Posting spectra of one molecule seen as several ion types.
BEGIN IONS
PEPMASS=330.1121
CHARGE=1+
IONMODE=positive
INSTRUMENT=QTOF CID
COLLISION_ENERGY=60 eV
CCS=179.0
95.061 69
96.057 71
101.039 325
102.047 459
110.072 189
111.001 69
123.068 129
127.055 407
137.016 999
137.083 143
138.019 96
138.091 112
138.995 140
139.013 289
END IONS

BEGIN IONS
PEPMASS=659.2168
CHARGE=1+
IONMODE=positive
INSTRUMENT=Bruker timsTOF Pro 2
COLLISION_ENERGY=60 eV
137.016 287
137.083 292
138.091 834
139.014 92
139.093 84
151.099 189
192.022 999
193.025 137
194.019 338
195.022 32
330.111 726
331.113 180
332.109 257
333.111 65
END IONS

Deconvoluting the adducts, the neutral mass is 329.1048 from 330.1121 as [M+H]+; 329.1048 from 659.2168 as [2M+H]+.
Question: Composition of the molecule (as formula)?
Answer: C16H16ClN5O
Question: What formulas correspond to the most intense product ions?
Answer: from the [2M+H]+ precursor, 330.111 C16H17ClN5O+; 192.022 C10H7ClNO+; 151.099 C7H11N4+; 137.083 C6H9N4+
Question: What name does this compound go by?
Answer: 5-(4-chlorophenyl)-2-({3-methyl-5H,6H,7H,8H-[1,2,4]triazolo[4,3-a]pyrazin-7-yl}methyl)-1,3-oxazole
Question: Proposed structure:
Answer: c1cc(-c2cnc(CN3CCn4c(C)nnc4C3)o2)ccc1Cl
